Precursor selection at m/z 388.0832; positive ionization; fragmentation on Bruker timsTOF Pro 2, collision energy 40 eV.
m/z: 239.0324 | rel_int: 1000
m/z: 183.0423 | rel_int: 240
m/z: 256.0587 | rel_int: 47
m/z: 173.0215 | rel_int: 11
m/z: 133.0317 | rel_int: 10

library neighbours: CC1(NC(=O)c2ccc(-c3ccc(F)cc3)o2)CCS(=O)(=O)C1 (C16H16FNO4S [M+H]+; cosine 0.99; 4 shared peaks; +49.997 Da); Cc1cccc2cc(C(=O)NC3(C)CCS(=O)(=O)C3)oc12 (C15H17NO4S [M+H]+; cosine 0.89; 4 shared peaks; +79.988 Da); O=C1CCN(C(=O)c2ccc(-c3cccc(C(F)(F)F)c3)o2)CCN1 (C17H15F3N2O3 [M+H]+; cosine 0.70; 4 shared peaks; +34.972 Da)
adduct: [M+H]+
neutral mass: 387.0752
formula: C17H16F3NO4S
fragments: 183.0423 C10H6F3+
rdbe: 9
smiles: CC1(NC(=O)c2ccc(-c3cccc(C(F)(F)F)c3)o2)CCS(=O)(=O)C1
